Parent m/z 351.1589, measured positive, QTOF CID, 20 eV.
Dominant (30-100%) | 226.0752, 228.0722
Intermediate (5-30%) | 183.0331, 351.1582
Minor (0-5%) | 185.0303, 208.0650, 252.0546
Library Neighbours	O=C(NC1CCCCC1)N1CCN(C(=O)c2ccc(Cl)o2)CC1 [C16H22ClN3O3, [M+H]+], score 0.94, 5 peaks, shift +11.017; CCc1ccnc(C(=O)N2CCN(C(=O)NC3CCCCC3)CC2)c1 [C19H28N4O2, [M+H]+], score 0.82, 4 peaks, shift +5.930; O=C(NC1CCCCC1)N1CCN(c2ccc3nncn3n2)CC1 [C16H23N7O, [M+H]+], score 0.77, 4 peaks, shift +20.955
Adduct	[M+H]+
Neutral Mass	350.1510
Candidate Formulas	C10H22F4N6OS (+1.2 ppm), C17H23ClN4O2 (+1.9 ppm), C15H27O7P (+6.2 ppm), C9H24F2N6O4S (-9.0 ppm), C8H24F2N8OS2 (+9.6 ppm); 69 CHNOPSFCl formulas within 10 ppm
Formula	C17H23ClN4O2
Precursor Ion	C17H24ClN4O2+
Fragments	226.0752 C10H13ClN3O+, 183.0331 C8H8ClN2O+
Rdbe	8
Smiles	O=C(NC1CCCCC1)N1CCN(C(=O)c2cc(Cl)ccn2)CC1
